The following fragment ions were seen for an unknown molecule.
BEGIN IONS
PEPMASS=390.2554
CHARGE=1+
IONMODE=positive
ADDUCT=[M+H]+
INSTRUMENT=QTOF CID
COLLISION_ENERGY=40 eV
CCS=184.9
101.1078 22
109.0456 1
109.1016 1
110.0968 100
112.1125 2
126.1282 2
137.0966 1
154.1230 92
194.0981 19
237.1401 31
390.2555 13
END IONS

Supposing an [M+H]+ ion, M works out to 390.2554 - 1.0073 = 389.2481 Da.
Only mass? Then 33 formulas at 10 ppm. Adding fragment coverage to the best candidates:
C22H32FN3O2 +0.7 ppm, 99%
C25H31N3O +3.6 ppm, 93%
C14H31N9O4 -4.6 ppm, 81%
C15H29F2N9O +4.7 ppm, 99%
C17H35N5O3S +5.3 ppm, 99%
Both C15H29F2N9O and C22H32FN3O2 rationalize the MS/MS pattern to the same extent, and the correct formula is C22H32FN3O2 (+0.7 ppm, RDBE 8).
Fragment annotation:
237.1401 C13H18FN2O+, loss of C9H15NO
194.0981 C11H13FNO+, loss of C11H20N2O
154.1230 C9H16NO+, loss of C13H17FN2O
110.0968 C7H12N+, loss of C15H21FN2O2
101.1078 C5H13N2+, loss of C17H20FNO2
Possible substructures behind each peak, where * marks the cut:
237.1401 *N1CCCN(C(=O)Cc2cccc(F)c2)CC1
154.1230 *C(=O)CC(C)C1CCCNC1
110.0968 *C(C)C1CCCNC1
101.1078 *N1CCCN(*)CC1
Record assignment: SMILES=CC(CC(=O)N1CCCN(C(=O)Cc2cccc(F)c2)CC1)C1CCCNC1; formula=C22H32FN3O2
